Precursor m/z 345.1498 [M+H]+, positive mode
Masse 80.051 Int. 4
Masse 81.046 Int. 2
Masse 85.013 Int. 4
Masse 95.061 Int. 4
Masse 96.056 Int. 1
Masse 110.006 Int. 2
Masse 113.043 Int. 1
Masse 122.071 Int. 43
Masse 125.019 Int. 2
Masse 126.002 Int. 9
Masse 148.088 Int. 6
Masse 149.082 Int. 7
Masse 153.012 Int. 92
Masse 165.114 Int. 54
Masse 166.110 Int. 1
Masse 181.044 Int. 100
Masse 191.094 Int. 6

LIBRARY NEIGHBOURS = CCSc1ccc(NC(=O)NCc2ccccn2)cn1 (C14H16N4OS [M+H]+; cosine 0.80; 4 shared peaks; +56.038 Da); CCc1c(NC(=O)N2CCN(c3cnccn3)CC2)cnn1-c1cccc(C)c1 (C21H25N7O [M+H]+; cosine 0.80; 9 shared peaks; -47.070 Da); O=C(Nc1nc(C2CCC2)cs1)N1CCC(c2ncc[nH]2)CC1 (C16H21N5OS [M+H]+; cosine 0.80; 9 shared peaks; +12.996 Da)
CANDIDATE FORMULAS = C16H20N6OS (+1.7 ppm), C12H25FN2O6S (+2.3 ppm), C18H26F2S2 (-5.5 ppm); 67 CHNOPSFCl formulas within 10 ppm
FORMULA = C16H20N6OS
FRAGMENTS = 181.044 C8H9N2OS+; 165.114 C8H13N4+; 153.012 C6H5N2OS+; 149.082 C7H9N4+; 122.071 C6H8N3+
GROUPS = urea, piperazine, thiazole, pyrimidine
SMILES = O=C(Nc1nc(C2CCC2)cs1)N1CCN(c2ncccn2)CC1
NAME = N-(4-cyclobutyl-1,3-thiazol-2-yl)-4-(pyrimidin-2-yl)piperazine-1-carboxamide
INSTRUMENT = Bruker timsTOF Pro 2
COLLISION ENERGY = 20/40/60 eV combined
CCS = 273.5
